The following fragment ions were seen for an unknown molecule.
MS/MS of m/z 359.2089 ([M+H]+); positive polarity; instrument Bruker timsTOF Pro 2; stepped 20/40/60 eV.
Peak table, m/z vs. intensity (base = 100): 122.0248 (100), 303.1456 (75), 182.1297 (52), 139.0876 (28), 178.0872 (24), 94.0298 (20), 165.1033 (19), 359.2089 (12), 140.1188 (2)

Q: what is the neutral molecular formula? C19H26N4O3. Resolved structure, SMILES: Cc1nnc(C2CCCN(C(=O)c3cccnc3OCC(C)C)C2C)o1.
